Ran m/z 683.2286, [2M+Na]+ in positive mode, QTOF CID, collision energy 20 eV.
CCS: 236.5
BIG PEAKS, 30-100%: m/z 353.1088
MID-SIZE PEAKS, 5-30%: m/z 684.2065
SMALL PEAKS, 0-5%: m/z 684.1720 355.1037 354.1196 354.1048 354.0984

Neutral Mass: 330.1191
Formula: C15H17F3N2O3
